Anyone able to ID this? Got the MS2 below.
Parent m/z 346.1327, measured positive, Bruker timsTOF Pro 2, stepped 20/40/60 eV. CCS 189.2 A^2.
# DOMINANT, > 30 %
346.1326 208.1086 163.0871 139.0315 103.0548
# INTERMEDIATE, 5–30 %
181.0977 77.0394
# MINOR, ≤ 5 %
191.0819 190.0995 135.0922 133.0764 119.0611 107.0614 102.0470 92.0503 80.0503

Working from [M+H]+: M = 346.1327 - 1.0073 = 345.1254 Da.
64 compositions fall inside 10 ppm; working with C18H20ClN3O2 (+3.0 ppm; RDBE 10).
The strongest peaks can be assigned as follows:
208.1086 C10H14N3O2+, loss of C8H7Cl
163.0871 C9H11N2O+, loss of C9H10ClNO
139.0315 C8H8Cl+, loss of C10H13N3O2
103.0548 C8H7+, loss of C10H14ClN3O2
77.0394 C6H5+, loss of C12H16ClN3O2; phenyl
ID: CC(NC(=O)c1cc(N2CCOCC2)ccn1)c1cccc(Cl)c1  FORMULA: C18H20ClN3O2
